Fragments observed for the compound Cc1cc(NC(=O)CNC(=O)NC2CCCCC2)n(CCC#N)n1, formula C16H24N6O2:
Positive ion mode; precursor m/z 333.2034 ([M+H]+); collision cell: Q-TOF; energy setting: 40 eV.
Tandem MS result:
(98.072, 59)(C4H8N3+) (110.071, 9)(C5H8N3+) (111.056, 3)(C5H7N2O+) (124.051, 19)(C5H6N3O+) (134.072, 23)(C7H8N3+)
(138.067, 3)(C6H8N3O+) (151.098, 100)(C7H11N4+) (163.062, 4)(C7H7N4O+) (163.099, 9)(C8H11N4+) (181.073, 8)(C7H9N4O2+)
(192.115, 4) (208.120, 6)(C9H14N5O+)
